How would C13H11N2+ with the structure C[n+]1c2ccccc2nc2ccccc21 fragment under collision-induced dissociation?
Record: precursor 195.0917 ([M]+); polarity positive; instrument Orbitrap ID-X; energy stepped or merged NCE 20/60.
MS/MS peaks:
# M/Z|I [%]
195.091|100
180.068|36
179.060|13
194.084|7
193.076|4
91.054|3
65.038|2
